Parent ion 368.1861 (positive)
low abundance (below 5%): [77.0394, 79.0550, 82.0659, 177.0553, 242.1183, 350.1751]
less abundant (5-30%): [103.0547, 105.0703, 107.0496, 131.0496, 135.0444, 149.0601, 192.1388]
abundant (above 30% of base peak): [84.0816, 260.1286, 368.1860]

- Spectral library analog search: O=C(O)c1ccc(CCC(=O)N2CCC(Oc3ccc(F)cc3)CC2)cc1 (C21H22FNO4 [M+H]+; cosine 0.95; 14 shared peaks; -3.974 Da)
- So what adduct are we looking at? [M+H]+
- Formula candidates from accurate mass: C17H28F3NO2S (-1.3 ppm), C22H25NO4 (+1.3 ppm), C20H24F3NO2 (+7.9 ppm); 53 CHNOPSFCl formulas within 10 ppm
- Neutral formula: C22H25NO4
- Formula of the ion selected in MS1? C22H26NO4+
- Which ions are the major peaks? 260.1286 C15H18NO3+, 192.1388 C12H18NO+, 149.0601 C9H9O2+, 105.0703 C8H9+, 84.0816 C5H10N+
- Can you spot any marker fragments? 84.0816 = tetrahydropyridinium (piperidine type); 77.0394 = phenyl
- Degrees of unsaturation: 11
- Which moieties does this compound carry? carboxylic acid; amide; benzene ring; piperidine
- What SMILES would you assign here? Cc1ccc(OC2CCN(C(=O)CCc3ccc(C(=O)O)cc3)CC2)cc1
- MS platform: Bruker timsTOF Pro 2
- Energy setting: stepped 20/40/60 eV
- Collision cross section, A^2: 196.9
